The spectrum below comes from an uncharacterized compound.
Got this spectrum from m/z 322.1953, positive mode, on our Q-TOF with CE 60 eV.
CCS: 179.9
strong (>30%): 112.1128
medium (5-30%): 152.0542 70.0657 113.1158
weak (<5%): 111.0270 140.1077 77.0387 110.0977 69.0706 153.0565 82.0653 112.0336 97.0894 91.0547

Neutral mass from [M+H]+: 322.1953 - 1.0073 = 321.1880 Da.
Elemental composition C17H27N3OS (+1.7 ppm, RDBE 6), picked from 18 formulas within 10 ppm.
Main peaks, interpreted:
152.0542 C8H10NS+, loss of C9H18N2O
112.1128 C7H14N+, loss of C10H14N2OS
70.0657 C4H8N+, loss of C13H20N2OS
Parts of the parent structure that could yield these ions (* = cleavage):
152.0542 *Cc1nc2c(s1)CCCC2
112.1128 *CN1CCC(C)CC1
This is N-methyl-2-(4-methylpiperidin-1-yl)-N-[(4,5,6,7-tetrahydro-1,3-benzothiazol-2-yl)methyl]acetamide (C17H27N3OS): c1(CN(C)C(=O)CN2CCC(C)CC2)nc2c(s1)CCCC2
